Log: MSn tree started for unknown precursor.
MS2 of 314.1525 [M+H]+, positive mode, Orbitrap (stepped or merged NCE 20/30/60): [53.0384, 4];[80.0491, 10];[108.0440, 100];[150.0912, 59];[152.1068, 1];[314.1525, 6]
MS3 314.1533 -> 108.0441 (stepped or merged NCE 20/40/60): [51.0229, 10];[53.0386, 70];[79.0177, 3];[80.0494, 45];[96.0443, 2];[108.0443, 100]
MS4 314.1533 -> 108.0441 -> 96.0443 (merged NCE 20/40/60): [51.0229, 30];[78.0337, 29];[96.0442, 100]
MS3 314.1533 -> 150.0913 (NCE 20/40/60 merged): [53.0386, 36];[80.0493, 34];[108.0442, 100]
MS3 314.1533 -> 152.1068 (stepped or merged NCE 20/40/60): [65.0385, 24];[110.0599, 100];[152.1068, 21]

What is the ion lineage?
C14H24N3O3S+ -(C8H18N2O2S)-> C6H6NO+ -(C)-> C5H6NO+
C14H24N3O3S+ -(C5H12N2O2S)-> C9H12NO+
C14H24N3O3S+ -(C5H10N2O2S)-> C9H14NO+
{"formula": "C14H23N3O3S", "smiles": "CCCOc1ccc(CN2CCC(NS(C)(=O)=O)C2)cn1", "name": "N-{1-[(6-PROPOXYPYRIDIN-3-YL)METHYL]PYRROLIDIN-3-YL}METHANESULFONAMIDE"}
